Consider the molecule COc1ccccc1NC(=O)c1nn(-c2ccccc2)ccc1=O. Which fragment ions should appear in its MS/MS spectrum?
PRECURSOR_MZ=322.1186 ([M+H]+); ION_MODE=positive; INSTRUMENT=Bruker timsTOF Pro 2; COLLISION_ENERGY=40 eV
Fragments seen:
strong (>30%): 171.0560
medium (5-30%): 116.0504 117.0578 142.0535 143.0610 145.0532 159.0564 304.1089
weak (<5%): 89.0392 104.0501 132.0453 144.0519 199.0511
CCS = 173.1
